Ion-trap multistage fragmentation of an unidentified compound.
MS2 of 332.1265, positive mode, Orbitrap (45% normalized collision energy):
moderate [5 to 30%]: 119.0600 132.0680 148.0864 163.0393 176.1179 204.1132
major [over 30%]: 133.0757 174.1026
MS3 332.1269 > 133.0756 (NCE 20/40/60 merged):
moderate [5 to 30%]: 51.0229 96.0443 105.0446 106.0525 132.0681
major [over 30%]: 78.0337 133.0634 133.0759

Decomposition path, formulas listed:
C16H19ClN5O+ -(C8H10ClN3O)-> C8H9N2+
Give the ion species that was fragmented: [M+H]+
Assigned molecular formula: C16H18ClN5O
What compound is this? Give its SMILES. Cc1ccc(N2CC(N(C)C(=O)Nc3ccccc3Cl)C2)nn1
